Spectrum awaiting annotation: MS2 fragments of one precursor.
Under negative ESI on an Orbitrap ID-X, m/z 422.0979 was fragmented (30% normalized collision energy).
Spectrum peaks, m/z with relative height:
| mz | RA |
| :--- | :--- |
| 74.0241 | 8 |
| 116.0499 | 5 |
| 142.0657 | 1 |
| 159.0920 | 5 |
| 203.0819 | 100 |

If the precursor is [M-H]-, then M = 422.0979 + 1.0073 = 423.1052 Da.
Elemental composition C22H18FN3O3S (-0.3 ppm, RDBE 15), picked from 109 formulas within 5 ppm.
Candidate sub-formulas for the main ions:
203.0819 C11H11N2O2-, loss of C11H6FNOS
159.0920 C10H11N2-, loss of C12H6FNO3S
116.0499 C8H6N-, loss of C14H11FN2O3S
74.0241 C2H4NO2-, loss of C20H13FN2OS; glycinate
Here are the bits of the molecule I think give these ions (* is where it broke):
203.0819 *NC(Cc1c[nH]c2ccccc12)C(=O)O
159.0920 *NC(*)Cc1c[nH]c2ccccc12
116.0499 *c1c[nH]c2ccccc12
74.0241 *NC(*)C(=O)O
Spectrum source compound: C(C(=O)NC(Cc1c[nH]c2ccccc12)C(=O)O)c1csc(-c2ccc(F)cc2)n1, C22H18FN3O3S.
